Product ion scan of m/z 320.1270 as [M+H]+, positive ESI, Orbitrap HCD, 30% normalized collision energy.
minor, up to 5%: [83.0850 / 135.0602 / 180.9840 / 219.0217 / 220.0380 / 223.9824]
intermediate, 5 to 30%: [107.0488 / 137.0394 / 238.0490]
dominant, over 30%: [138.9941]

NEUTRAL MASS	319.1200
PRECURSOR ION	C15H19ClN5O+
FRAGMENTS	238.0490 C9H9ClN5O+, 138.9941 C7H4ClO+, 107.0488 C7H7O+
FORMULA	C15H18ClN5O
RDBE	9
GROUPS	amide; benzene ring; aryl chloride
SMILES	O=C(NCc1nnnn1C1CCCCC1)c1ccccc1Cl
